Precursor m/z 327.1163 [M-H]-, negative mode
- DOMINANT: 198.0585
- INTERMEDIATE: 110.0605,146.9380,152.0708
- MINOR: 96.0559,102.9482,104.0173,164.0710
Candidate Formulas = C13H20F4N2OS (+1.0 ppm), C16H22FO4P (-1.2 ppm), C18H20N2O2S (-3.0 ppm), C18H17F5 (-4.5 ppm); 30 CHNOPSFCl formulas within 5 ppm
Formula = C18H20N2O2S
Fragments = 198.0585 C9H12NO2S-; 164.0710 C9H10NO2-; 152.0708 C8H10NO2-; 110.0605 C6H8NO-
Smiles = Cc1ccc(CNC(=O)CCSCc2c[nH]c3ccccc23)o1
Instrument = Orbitrap ID-X
Collision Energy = NCE 30
